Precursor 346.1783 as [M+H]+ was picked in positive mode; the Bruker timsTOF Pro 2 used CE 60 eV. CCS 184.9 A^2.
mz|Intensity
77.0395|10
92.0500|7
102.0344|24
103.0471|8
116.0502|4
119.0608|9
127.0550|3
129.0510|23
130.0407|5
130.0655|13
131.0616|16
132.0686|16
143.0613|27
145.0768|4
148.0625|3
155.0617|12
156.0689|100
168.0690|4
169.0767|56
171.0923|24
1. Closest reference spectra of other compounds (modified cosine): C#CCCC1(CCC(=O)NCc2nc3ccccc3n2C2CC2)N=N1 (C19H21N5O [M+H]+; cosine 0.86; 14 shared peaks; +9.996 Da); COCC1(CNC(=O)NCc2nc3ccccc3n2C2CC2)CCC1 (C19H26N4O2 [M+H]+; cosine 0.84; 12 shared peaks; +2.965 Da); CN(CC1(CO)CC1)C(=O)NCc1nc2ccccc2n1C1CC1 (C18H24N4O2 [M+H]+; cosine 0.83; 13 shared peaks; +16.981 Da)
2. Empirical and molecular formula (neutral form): C19H19N7
3. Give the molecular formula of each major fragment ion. 169.0767 C11H9N2+, 156.0689 C10H8N2+, 143.0613 C9H7N2+
4. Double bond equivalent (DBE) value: 14
5. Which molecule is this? 9-cyclopropyl-N-[(1-cyclopropyl-1H-1,3-benzodiazol-2-yl)methyl]-9H-purin-6-amine
6. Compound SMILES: c1ccc2c(c1)nc(CNc1ncnc3c1ncn3C1CC1)n2C1CC1
